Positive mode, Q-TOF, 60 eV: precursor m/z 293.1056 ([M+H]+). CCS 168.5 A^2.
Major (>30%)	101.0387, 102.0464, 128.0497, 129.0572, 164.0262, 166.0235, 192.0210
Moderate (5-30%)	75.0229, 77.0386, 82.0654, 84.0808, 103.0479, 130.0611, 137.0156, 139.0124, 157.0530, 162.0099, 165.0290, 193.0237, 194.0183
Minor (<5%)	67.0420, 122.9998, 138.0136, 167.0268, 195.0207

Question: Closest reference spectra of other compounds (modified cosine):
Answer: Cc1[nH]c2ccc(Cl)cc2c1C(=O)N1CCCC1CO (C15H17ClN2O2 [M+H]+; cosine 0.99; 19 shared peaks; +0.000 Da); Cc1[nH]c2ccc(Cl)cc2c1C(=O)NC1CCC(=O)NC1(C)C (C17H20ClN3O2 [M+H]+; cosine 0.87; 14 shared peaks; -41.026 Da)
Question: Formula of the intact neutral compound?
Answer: C15H17ClN2O2
Question: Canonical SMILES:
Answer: Cc1[nH]c2ccc(Cl)cc2c1C(=O)N1CCC(C)(O)C1
